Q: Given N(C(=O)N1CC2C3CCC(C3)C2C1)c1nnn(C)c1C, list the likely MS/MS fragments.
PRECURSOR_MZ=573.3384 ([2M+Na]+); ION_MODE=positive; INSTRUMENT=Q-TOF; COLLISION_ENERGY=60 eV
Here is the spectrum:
{"msms": [[298.1643, 100], [243.1472, 14], [161.0442, 49], [106.0507, 4]]}
